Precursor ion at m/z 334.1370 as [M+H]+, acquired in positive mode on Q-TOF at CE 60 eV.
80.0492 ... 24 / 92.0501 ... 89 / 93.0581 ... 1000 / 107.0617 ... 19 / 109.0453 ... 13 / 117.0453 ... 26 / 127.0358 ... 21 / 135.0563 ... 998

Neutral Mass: 333.1289
Formula: C17H17F2N3O2
Smiles: c1c(C2CN(C(=O)NCc3cccnc3)CCO2)ccc(F)c1F
